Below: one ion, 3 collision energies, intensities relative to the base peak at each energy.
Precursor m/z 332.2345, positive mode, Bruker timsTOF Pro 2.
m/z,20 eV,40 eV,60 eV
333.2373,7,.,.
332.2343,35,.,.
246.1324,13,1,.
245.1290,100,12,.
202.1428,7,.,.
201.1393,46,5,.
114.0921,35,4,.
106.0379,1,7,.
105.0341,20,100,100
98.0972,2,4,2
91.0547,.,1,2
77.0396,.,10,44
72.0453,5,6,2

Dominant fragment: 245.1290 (C14H17N2O2+) at low energy, 105.0341 (C7H5O+) at high energy.
1. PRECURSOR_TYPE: [M+H]+
2. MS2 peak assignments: 245.1290 C14H17N2O2+, 201.1393 C13H17N2+, 114.0921 C6H12NO+, 105.0341 C7H5O+, 77.0396 C6H5+
3. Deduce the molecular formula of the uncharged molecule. C19H29N3O2
4. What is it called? N-ethyl-3-[(phenylformamido)methyl]-N-(propan-2-yl)piperidine-1-carboxamide
5. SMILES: CCN(C(=O)N1CCCC(CNC(=O)c2ccccc2)C1)C(C)C
